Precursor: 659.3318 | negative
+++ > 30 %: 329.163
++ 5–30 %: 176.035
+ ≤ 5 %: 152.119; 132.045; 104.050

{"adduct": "[2M-H]-", "neutral_mass": "330.1692", "formula": "C17H22N4O3", "fragments": "329.163 C17H21N4O3-; 176.035 C9H6NO3-", "smiles": "Cc1c(NC(=O)NCc2cccc(C(=O)O)c2)cnn1CC(C)C", "instrument": "Bruker timsTOF Pro 2", "collision_energy": "40 eV", "ccs": "252.1"}
